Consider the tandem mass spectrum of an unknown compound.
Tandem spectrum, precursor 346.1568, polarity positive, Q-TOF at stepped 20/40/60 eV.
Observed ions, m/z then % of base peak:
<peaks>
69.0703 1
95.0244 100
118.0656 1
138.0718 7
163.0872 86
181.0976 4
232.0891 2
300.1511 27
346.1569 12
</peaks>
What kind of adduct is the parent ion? [M+H]+
neutral_monoisotopic_mass: 345.1489
Composition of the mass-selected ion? C18H21FN3O3+
Fragment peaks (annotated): 300.1511 C17H19FN3O+, 138.0718 C8H9FN+, 95.0244 C4H3N2O+
Any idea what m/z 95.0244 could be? C4H3N2O+
Observed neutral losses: CH2O2 (formic acid (or H2O + CO)) to 300.1511
Best-fit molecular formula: C18H20FN3O3
How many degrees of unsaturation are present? 10
Functional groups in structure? carboxylic acid; amide; benzene ring; pyrazole; aryl fluoride
Title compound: 2-[(1-cyclopentyl-1H-pyrazol-3-yl)formamido]-3-(4-fluorophenyl)propanoic acid
Q: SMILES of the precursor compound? O=C(NC(Cc1ccc(F)cc1)C(=O)O)c1ccn(C2CCCC2)n1
